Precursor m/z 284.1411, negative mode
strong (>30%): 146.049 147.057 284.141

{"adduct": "[M-H]-", "candidate_formulas": "C8H21ClFN7O (+1.3 ppm), C16H19N3O2 (+2.3 ppm), C9H16FN9O (+7.7 ppm); 21 CHNOPSFCl formulas within 10 ppm", "formula": "C16H19N3O2", "fragments": "147.057 C8H7N2O-, 146.049 C8H6N2O-", "smiles": "C1(C2NC(=O)CCC2Nc2nc3cccc(C)c3o2)CC1", "instrument": "Bruker timsTOF Pro 2", "collision_energy": "20/40/60 eV combined", "ccs": "172.2"}
